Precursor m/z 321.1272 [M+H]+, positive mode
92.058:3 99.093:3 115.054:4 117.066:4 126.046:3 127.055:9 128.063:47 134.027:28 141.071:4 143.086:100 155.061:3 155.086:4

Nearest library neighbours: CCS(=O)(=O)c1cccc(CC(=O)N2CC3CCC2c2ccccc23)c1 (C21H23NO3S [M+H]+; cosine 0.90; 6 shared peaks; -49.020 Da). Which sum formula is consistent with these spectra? C16H20N2O3S. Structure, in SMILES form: C1Cc2ccccc2C2C1C2NC(=O)CN1CCCS1(=O)=O. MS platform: Bruker timsTOF Pro 2. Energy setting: 20/40/60 eV combined. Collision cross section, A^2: 168.1.
